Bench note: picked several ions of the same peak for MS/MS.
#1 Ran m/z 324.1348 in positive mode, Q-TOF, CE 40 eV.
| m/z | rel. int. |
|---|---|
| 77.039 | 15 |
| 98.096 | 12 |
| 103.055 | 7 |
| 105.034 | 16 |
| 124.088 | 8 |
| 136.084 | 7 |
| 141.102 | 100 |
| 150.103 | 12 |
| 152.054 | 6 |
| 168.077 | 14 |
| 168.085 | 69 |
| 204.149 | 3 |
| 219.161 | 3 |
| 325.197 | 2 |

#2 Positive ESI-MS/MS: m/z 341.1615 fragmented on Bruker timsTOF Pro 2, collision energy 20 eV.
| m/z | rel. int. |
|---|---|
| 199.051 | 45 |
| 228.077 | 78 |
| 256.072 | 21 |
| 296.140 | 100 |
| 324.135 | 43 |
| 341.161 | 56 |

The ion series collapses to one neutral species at 340.1541 from 324.1348 as [M+H-NH3]+, 340.1542 from 341.1615 as [M+H]+.
1. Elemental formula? C18H20N4O3
2. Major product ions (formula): from the [M+H-NH3]+ precursor, 141.102 C7H13N2O+; 105.034 C7H5O+; 98.096 C6H12N+; 77.039 C6H5+
3. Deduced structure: NC(=O)CN(C(=O)c1ccc(=O)n(-c2ccccc2)n1)C1CCCC1
